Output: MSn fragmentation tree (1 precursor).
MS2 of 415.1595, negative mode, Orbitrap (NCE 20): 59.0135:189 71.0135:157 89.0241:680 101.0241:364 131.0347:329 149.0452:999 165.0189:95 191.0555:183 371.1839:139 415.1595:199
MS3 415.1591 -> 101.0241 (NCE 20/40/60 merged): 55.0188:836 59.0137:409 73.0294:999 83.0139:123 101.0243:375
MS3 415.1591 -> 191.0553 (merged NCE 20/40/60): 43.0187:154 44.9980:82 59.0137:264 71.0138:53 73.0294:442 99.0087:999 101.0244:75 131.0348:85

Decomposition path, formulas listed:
C19H27O10- -(C15H22O7)-> C4H5O3-
C19H27O10- -(C12H16O4)-> C7H11O6-
{"adduct": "[M-H]-", "formula": "C19H28O10", "class": "Organooxygen compounds / Carbohydrates and carbohydrate conjugates", "name": "Icariside D1", "smiles": "OCC1(O)COC(OCC2OC(OCCc3ccccc3)C(O)C(O)C2O)C1O"}
